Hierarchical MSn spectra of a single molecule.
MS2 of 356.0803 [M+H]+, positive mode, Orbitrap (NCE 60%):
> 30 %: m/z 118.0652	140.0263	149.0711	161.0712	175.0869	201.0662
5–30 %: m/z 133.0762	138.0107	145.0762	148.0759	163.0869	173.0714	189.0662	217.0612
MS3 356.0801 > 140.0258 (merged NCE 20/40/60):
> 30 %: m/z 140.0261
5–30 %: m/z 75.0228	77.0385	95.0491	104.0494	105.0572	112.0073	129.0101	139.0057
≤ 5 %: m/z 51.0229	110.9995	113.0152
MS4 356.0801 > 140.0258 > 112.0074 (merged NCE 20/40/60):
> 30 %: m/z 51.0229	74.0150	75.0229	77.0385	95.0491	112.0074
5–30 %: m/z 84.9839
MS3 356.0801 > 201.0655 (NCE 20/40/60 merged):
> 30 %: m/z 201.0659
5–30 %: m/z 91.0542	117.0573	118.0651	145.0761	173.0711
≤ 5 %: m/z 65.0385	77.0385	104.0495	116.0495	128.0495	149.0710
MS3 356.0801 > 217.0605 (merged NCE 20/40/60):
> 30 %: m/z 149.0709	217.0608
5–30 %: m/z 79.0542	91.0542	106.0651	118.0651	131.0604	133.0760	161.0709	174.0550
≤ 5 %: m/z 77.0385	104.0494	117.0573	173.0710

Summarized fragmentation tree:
C18H15ClN3O3+ -(C11H8N2O3)-> C7H7ClN+ -(CH2N)-> C6H5Cl+
C18H15ClN3O3+ -(C7H6ClNO)-> C11H9N2O2+
C18H15ClN3O3+ -(C7H6ClN)-> C11H9N2O3+
Question: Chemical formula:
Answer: C18H14ClN3O3
Question: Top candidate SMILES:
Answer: Cc1cc(C)c2c3c(oc2n1)C(=O)N(c1cccc(Cl)c1)CC(=O)N3
Question: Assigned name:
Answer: 4-(3-chlorophenyl)-8,10-dimethyl-3,4-dihydro-1H-pyrido[3',2':4,5]furo[3,2-e][1,4]diazepine-2,5-dione
